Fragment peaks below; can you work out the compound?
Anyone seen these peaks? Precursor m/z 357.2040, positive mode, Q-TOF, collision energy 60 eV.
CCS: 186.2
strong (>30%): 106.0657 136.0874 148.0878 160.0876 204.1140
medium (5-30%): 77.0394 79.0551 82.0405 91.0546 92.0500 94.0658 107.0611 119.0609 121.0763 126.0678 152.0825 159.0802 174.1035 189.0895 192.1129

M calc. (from [M+H]+): 357.2040 - 1.0073 = 356.1967 Da
Note: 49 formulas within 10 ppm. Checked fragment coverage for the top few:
C15H25FN6O3 -1.4 ppm, 98%
C18H24N6O2 +1.8 ppm, 100%
C16H29N4O3P -2.8 ppm, 100%
C13H25ClN10 +4.2 ppm, 95%
C15H28N6O2S -7.6 ppm, 98%
Coverage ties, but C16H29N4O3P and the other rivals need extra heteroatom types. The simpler C18H24N6O2 is right (+1.8 ppm; RDBE 10).
Main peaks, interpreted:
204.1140 C11H14N3O+, loss of C7H11N3O
160.0876 C9H10N3+, loss of C9H15N3O2
148.0878 C8H10N3+, loss of C10H15N3O2
136.0874 C7H10N3+, loss of C11H15N3O2
126.0678 C5H8N3O+, loss of C13H17N3O
119.0609 C7H7N2+, loss of C11H18N4O2
82.0405 C3H4N3+, loss of C15H21N3O2
79.0551 C6H7+, loss of C12H18N6O2
77.0394 C6H5+, loss of C12H20N6O2
Substructure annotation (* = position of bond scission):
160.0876 *C(*)CNc1ncnc2c1CCC2
148.0878 *CNc1ncnc2c1CCC2
136.0874 *Nc1ncnc2c1CCC2
126.0678 *c1nnc2n1CCOC2
The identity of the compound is OC1CC(c2nnc3n2CCOC3)CC1CNc1ncnc2c1CCC2, formula C18H24N6O2.
